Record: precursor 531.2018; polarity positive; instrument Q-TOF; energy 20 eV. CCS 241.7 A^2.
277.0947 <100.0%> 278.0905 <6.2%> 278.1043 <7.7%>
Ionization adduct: [2M+Na]+. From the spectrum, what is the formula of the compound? C15H14N2O2. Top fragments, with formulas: 277.0947 C15H14N2NaO2+.
